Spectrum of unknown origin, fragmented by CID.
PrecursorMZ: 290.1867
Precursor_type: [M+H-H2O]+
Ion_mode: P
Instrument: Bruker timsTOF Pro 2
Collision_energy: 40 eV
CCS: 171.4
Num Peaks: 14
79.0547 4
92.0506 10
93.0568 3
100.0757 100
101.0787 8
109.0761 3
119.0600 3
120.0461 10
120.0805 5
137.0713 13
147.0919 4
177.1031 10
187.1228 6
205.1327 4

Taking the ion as [M+H-H2O]+, the neutral mass is 290.1867 + 17.0033 = 307.1900 Da.
Candidates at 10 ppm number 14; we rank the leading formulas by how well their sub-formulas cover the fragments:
C16H25N3O3 +1.3 ppm, 90%
C9H22FN9O2 +6.3 ppm, 87%
C10H26N7O2P +4.7 ppm, 86%
C11H26ClN7O +4.1 ppm, 81%
C9H25N9OS -0.9 ppm, 79%
The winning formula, C16H25N3O3, shows a +1.3 ppm deviation and RDBE 6.
Here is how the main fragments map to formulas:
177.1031 C10H13N2O+, loss of C6H11NO
137.0713 C7H9N2O+, loss of C9H15NO
120.0461 C7H6NO+, loss of C9H18N2O
100.0757 C5H10NO+, loss of C11H14N2O; methylene-morpholinium
92.0506 C6H6N+, loss of C10H18N2O2
Structural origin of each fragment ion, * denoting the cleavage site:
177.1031 *c1ccc(CN2CCOCC2)cn1
137.0713 *Cc1ccc(C(=O)N*)nc1
120.0461 *Cc1ccc(C(*)=O)nc1
100.0757 *CN1CCOCC1
Result: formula C16H25N3O3, SMILES CC(NC(=O)c1ccc(CN2CCOCC2)cn1)C(C)(C)O
